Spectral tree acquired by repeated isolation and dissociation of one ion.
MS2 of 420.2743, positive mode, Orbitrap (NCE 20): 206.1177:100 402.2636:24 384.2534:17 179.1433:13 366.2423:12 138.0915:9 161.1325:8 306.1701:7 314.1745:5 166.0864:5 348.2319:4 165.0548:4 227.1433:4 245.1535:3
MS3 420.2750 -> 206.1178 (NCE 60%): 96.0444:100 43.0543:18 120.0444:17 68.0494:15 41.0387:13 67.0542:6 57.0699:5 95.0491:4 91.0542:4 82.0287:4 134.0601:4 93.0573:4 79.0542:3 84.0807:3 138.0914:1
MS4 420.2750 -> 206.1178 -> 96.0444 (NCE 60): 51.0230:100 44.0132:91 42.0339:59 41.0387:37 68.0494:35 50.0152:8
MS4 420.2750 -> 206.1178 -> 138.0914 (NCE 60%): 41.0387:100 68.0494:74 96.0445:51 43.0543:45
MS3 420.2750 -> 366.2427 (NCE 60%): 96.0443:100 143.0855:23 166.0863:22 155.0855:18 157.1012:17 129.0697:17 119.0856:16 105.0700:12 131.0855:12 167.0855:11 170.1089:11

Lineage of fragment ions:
C24H38NO5+ -(H6O3)-> C24H32NO2+
- Precursor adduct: [M+H]+
- Formula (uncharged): C24H37NO5
- What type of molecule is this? Alkaloids and derivatives > Cytochalasans > Aspochalasins
- Enter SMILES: CC1=CC2C=C(C)C(C)C3C(CC(C)C)NC(=O)C23C(=O)CC(O)C(O)C(O)CC1
